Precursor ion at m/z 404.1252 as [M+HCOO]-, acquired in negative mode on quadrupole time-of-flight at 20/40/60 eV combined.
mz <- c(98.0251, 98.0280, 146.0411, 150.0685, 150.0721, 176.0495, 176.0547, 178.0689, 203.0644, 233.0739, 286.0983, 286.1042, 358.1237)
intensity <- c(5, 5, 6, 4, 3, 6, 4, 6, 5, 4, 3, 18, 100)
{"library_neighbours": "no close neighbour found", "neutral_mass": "359.1281", "formula": "C18H18FN3O4", "fragments": "358.1237 C18H17FN3O4-, 178.0689 C10H9FNO-, 146.0411 C9H5FN-", "neutral_losses": "CH2O2 (formic acid from the adduct) to 358.1237", "smiles": "O=C(C1CCN(c2ccc(F)cc2)C1=O)N1CC(c2cc(CO)on2)C1"}
